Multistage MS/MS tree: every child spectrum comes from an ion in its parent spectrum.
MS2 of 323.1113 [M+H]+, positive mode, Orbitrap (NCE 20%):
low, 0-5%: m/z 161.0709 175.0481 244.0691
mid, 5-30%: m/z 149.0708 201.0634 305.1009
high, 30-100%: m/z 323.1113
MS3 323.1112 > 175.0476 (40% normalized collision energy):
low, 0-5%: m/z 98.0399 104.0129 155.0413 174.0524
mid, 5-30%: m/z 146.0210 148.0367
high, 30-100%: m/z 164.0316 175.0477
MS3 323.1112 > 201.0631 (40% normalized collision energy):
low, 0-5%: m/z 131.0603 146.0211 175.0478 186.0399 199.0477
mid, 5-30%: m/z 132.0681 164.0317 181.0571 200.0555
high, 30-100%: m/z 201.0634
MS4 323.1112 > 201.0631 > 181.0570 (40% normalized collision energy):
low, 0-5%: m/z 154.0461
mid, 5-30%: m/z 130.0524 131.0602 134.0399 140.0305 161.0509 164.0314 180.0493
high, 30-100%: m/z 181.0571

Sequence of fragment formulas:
C15H14F3N4O+ -(C8H8N2O)-> C7H6F3N2+
C15H14F3N4O+ -(C6H6N2O)-> C9H8F3N2+ -(FH)-> C9H7F2N2+
From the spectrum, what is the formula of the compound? C15H13F3N4O
Which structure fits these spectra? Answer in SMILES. O=C(NC1CN(c2cc(C(F)(F)F)ccn2)C1)c1ccccn1
